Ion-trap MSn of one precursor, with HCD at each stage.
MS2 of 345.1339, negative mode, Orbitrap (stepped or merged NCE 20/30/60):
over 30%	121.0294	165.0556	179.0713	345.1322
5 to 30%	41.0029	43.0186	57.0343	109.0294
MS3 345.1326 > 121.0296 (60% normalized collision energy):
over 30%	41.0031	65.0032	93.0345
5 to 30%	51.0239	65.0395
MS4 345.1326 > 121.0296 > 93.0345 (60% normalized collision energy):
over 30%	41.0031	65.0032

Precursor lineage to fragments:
C19H21O6- -(C12H16O4)-> C7H5O2- -(CO)-> C6H5O-
ADDUCT	[M-H]-
FORMULA	C19H22O6
CLASS	Diarylheptanoids / Linear diarylheptanoids
SMILES	O=C(CCc1ccc(O)c(O)c1)CCC(O)Cc1ccc(O)c(O)c1
NAME	1,7-bis(3,4-dihydroxyphenyl)-6-hydroxy-heptan-3-one
